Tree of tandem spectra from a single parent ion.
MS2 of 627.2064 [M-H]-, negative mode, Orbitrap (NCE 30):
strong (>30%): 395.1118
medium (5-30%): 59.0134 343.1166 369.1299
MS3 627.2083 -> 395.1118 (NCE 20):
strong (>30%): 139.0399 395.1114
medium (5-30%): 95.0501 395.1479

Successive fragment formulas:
C32H35O13- -(C10H16O6)-> C22H19O7-
formula	C32H36O13
smiles	CC=C1C(OC2OC(CO)C(O)C(O)C2O)OC=C2C(=O)OCCc3ccc(O)c(c3)Oc3ccc(cc3)CCOC(=O)CC21
reported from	Fraxinus uhdei
